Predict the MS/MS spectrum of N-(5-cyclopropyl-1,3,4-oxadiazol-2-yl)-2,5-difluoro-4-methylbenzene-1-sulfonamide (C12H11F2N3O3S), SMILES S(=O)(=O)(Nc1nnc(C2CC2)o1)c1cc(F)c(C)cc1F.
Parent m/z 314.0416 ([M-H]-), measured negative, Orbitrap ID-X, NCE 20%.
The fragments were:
41.998:0.07 77.965:0.07 127.036:0.17 163.031:0.37 164.039:0.10 190.998:1.00 228.000:0.87 229.008:0.08 231.004:0.27 246.068:0.16 294.035:0.47 314.041:0.87
